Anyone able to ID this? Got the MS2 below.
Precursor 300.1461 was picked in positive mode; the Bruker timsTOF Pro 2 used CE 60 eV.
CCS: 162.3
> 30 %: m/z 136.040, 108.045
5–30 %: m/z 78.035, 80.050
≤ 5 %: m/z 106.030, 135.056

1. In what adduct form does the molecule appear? [M+H]+
2. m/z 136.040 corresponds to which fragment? C7H6NO2+
3. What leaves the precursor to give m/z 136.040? C8H12N4
4. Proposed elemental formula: C15H17N5O2
5. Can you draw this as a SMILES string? Cn1cccc(C(=O)N2CCN(c3ncccn3)CC2)c1=O
